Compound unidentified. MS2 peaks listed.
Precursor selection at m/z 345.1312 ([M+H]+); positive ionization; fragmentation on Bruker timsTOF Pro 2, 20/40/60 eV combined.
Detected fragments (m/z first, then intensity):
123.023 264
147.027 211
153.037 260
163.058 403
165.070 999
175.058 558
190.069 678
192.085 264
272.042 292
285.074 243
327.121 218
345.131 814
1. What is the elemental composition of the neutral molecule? C15H24N2O3S2
2. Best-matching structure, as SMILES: CC(C)N(C)S(=O)(=O)N1CCC2(CC1)OCCc1ccsc12
3. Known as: N-methyl-N-(propan-2-yl)-4',5'-dihydrospiro[piperidine-4,7'-thieno[2,3-c]pyran]-1-sulfonamide
